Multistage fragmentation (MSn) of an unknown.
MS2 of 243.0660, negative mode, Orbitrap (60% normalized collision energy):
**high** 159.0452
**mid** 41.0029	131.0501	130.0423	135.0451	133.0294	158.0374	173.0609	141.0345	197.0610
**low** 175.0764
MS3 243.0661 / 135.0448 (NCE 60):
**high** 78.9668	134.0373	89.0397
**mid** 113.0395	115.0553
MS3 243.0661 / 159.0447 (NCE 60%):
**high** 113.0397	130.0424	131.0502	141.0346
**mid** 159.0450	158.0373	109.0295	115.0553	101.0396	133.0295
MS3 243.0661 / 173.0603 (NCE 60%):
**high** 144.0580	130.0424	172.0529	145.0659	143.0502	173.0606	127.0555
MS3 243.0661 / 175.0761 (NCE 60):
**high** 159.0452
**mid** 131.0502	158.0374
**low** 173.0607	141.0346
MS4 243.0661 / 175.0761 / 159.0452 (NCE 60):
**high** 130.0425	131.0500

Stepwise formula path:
C14H11O4-, minus C6H4O2 gives C8H7O2-
Q: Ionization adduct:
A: [M-H]-
Q: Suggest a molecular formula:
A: C14H12O4
Q: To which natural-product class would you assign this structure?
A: Shikimates and Phenylpropanoids / Stilbenoids / Monomeric stilbenes
Q: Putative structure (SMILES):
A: Oc1cc(O)cc(C=Cc2ccc(O)c(O)c2)c1
Q: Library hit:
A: piceatannol
Q: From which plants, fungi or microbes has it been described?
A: Rheum rhaponticum, Rheum rhabarbarum, Vitis vinifera, Rheum undulatum and others
